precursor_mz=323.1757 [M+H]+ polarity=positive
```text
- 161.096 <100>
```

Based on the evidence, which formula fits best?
C20H22N2O2
Write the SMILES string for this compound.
Cc1c(C)c(C)n(C(=O)c2ccc(C(C)(C)C)cc2)c(=O)c1C#N
Which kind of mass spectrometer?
Orbitrap ID-X
Collision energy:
NCE 20%
